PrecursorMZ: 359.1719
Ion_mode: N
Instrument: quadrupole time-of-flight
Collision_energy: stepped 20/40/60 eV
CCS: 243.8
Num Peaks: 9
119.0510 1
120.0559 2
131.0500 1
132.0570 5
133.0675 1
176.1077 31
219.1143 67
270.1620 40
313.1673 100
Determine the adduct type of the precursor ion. [M+HCOO]-. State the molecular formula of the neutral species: C17H22N4O2. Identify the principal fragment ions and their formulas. 313.1673 C17H21N4O2-; 219.1143 C12H15N2O2-; 176.1077 C11H14NO-. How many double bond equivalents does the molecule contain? 9. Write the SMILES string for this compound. Cc1n[nH]cc1CNC(=O)N1CCC(c2ccc(O)cc2)CC1.
